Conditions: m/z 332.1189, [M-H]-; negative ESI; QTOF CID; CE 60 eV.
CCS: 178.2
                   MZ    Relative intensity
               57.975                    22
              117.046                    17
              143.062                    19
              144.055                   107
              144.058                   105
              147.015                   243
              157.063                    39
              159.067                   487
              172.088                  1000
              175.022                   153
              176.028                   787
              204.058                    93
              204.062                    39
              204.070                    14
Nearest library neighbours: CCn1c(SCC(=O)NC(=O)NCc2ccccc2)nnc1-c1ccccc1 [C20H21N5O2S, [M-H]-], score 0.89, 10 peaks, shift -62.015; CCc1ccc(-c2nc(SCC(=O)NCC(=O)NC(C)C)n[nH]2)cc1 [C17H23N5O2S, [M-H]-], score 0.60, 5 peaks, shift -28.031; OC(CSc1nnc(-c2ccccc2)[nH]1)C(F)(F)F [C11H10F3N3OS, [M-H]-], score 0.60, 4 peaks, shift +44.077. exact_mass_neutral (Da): 333.1259. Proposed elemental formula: C15H19N5O2S. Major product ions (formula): 204.062 C10H10N3S-; 176.028 C8H6N3S-; 172.088 C10H10N3-; 144.058 C8H6N3-. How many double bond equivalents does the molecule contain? 9. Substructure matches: amide, imide, urea, thioether, benzene ring. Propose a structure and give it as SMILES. CCNC(=O)NC(=O)CSc1nnc(-c2ccccc2)n1CC.
